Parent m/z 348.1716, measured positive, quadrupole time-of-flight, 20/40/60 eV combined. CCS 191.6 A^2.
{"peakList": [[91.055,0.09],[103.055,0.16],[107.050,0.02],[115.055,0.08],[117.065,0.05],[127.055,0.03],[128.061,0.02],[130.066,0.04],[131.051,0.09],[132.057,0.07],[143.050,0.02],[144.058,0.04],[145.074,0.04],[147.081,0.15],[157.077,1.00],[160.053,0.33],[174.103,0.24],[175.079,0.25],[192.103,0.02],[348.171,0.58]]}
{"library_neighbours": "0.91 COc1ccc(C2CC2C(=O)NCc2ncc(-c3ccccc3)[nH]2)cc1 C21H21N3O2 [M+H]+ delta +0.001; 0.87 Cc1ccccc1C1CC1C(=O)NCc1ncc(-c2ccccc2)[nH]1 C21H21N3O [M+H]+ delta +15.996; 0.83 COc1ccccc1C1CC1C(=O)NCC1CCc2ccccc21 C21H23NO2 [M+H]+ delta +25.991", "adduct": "[M+H]+", "candidate_formulas": "C11H22FN9OS (-2.5 ppm), C21H21N3O2 (+2.7 ppm), C11H28ClFN5O2P (-2.9 ppm), C17H27ClFNO3 (-5.8 ppm); 51 CHNOPSFCl formulas within 10 ppm", "formula": "C21H21N3O2", "fragments": "175.079 C11H11O2+, 160.053 C8H6N3O+, 157.077 C10H9N2+", "smiles": "COc1ccccc1C1CC1C(=O)NCc1ncc(-c2ccccc2)[nH]1"}
